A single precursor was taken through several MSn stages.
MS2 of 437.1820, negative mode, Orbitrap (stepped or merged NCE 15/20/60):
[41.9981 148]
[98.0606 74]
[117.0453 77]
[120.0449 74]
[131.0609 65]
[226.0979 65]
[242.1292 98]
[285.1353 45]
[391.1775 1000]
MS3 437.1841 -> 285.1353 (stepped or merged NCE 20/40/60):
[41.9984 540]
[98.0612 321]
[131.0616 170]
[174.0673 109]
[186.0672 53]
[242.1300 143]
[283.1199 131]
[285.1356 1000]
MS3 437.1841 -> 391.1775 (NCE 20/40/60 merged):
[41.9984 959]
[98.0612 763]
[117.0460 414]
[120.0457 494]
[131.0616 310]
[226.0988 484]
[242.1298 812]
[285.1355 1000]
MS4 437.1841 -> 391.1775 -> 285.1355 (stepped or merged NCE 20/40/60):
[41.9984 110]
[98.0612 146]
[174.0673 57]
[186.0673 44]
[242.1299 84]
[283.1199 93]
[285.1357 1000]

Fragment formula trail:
C23H25N4O5- -(C8H8O3)-> C15H17N4O2-
C23H25N4O5- -(CH2O2)-> C22H23N4O3- -(C7H6O)-> C15H17N4O2-
ADDUCT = [M+HCOO]-
FORMULA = C22H24N4O3
SMILES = COc1ccccc1CNC(=O)C1CCCN(C(=O)c2ccc3[nH]ncc3c2)C1
